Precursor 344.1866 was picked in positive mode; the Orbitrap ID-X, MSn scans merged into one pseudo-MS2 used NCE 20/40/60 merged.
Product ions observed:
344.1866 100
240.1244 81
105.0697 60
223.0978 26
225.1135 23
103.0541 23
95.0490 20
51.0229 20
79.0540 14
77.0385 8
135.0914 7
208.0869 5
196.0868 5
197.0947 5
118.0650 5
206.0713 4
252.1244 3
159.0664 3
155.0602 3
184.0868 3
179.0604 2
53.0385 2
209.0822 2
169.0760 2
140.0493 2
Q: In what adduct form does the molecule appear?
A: [M+H]+
Q: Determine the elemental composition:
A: C21H21N5
Q: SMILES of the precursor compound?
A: Cc1nnc(NCCc2ccccc2)c2nn(-c3ccccc3)c(C)c12
